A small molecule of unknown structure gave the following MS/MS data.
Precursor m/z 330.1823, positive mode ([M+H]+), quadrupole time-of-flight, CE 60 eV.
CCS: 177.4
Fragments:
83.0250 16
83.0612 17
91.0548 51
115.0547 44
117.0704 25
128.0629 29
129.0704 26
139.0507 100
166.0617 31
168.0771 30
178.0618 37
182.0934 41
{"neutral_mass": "329.1739", "diagnostic_ions": "91.0548 = benzyl/tropylium", "formula": "C18H23N3O3", "groups": "alcohol, methoxy, aniline nitrogen, benzene ring, piperidine, pyrimidine", "smiles": "COc1cc(OC)nc(N2CCC(c3ccccc3)C(CO)C2)n1", "name": "[(3R,4R)-1-(4,6-dimethoxypyrimidin-2-yl)-4-phenylpiperidin-3-yl]methanol"}
